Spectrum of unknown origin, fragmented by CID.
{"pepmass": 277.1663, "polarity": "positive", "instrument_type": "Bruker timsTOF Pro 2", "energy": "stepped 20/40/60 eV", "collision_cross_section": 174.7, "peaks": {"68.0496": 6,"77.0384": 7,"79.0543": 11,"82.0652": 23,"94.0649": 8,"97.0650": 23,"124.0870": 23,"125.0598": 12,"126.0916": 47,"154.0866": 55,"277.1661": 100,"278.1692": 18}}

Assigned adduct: [M+H]+. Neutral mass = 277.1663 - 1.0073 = 276.1590 Da.
Against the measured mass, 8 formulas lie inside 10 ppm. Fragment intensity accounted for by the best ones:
C14H20N4O2 +1.4 ppm, 92%
C11H21FN4O3 -2.7 ppm, 89%
C9H21ClN8 +4.5 ppm, 30%
C12H25N2O3P -4.5 ppm, 80%
C13H25ClN2O2 -5.2 ppm, 43%
Parsimony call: C14H20N4O2 (+1.4 ppm, RDBE 7) beats C11H21FN4O3, which covers the fragments equally but needs more heteroatom kinds.
Explained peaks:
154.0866 C8H12NO2+, loss of C6H9N3
126.0916 C7H12NO+, loss of C7H9N3O
125.0598 C7H9O2+, loss of C7H12N4
124.0870 C6H10N3+, loss of C8H11NO2
97.0650 C6H9O+, loss of C8H12N4O
94.0649 C6H8N+, loss of C8H13N3O2
82.0652 C5H8N+, loss of C9H13N3O2
79.0543 C6H7+, loss of C8H14N4O2
77.0384 C6H5+, loss of C8H16N4O2
Bond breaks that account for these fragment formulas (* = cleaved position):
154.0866 *C(=O)C12CNCC1CCOC2
126.0916 *C12CNCC1CCOC2
124.0870 *Nc1cnc(CC)nc1
This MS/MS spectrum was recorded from CCc1ncc(NC(=O)C23CNCC2CCOC3)cn1, which has the formula C14H20N4O2.
